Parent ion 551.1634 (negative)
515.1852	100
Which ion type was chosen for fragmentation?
[M+Cl]-
Neutral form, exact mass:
516.1944
Neutral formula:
C27H28N6O3S
Give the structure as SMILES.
CN1CCN(c2ccc(C(=O)Nc3cc(-c4cccc(NS(=O)(=O)c5ccccc5)c4)[nH]n3)cc2)CC1
Identify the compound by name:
bpr1j-097
Instrument:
Orbitrap ID-X
CE:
15% (normalized)
